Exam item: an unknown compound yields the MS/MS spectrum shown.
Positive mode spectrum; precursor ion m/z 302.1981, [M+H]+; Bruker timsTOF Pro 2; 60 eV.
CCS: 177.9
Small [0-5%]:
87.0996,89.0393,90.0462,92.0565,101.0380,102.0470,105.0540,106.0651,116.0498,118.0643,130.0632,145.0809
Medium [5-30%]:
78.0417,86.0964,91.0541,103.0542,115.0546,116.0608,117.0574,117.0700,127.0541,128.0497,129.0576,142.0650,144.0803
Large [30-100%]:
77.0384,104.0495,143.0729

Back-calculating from [M+H]+, 302.1981 - 1.0073 yields a neutral mass of 301.1908 Da.
Neutral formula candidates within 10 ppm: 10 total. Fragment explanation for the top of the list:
C16H23N5O +1.9 ppm, 92%
C13H24FN5O2 -1.9 ppm, 59%
C14H28N3O2P -3.6 ppm, 58%
C13H27N5OS -9.3 ppm, 42%
We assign C16H23N5O, which fits the MS/MS peaks best (+1.9 ppm; RDBE = 8).
Candidate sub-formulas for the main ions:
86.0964 C5H12N+, loss of C11H12N4O
77.0384 C6H5+, loss of C10H19N5O; phenyl
Substructures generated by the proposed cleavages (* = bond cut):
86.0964 *CN(C)C(C)C
77.0384 *c1ccccc1
It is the C16H23N5O compound drawn as CC(NC(=O)CN(C)C(C)C)c1cn(-c2ccccc2)nn1.
Without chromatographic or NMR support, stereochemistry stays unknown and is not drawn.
